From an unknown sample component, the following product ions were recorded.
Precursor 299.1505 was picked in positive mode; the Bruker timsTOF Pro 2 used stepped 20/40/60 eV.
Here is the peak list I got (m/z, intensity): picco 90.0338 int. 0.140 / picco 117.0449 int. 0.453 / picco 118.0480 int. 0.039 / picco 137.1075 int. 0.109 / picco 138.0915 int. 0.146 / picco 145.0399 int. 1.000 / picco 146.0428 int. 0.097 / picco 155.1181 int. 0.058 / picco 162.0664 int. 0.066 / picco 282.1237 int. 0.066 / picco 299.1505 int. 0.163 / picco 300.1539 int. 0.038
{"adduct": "[M+H]+", "formula": "C16H18N4O2", "smiles": "O=C1CCC(NC(=O)c2cc3cccnc3[nH]2)C(C2CC2)N1"}
